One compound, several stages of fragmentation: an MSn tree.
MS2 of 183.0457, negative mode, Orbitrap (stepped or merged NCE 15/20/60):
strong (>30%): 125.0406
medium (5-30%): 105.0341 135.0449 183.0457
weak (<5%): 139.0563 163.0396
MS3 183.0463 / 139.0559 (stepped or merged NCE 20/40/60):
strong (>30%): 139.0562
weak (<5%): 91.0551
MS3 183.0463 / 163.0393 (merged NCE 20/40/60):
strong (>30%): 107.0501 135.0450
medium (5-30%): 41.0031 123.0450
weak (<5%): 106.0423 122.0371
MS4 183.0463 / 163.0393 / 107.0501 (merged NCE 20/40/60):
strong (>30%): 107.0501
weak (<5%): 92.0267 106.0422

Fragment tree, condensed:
C9H8FO3-, minus CO2 gives C8H8FO-
C9H8FO3-, minus FH gives C9H7O3-, minus C2O2 gives C7H7O-
{"adduct": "[M-H]-", "formula": "C9H9FO3", "smiles": "Cc1ccc(F)c(OCC(=O)O)c1", "name": "2-(2-fluoro-5-methylphenoxy)acetic acid"}
